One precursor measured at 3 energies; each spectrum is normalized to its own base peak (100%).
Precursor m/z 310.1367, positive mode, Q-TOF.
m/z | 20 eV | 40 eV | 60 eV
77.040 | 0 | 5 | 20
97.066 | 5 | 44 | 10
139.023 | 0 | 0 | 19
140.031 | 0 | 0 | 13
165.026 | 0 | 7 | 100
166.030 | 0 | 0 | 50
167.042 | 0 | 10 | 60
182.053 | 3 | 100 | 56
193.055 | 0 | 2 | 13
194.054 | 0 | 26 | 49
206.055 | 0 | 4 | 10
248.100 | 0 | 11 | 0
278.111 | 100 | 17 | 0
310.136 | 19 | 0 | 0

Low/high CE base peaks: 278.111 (C14H14F2N3O+) / 165.026 (C8H3F2N2+).
Adduct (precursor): [M+H]+
Chemical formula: C15H17F2N3O2
Translate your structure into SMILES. COC1(CNc2ncnc3cc(F)c(F)cc23)CCOCC1
Substance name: 6,7-difluoro-N-[(4-methoxyoxan-4-yl)methyl]quinazolin-4-amine
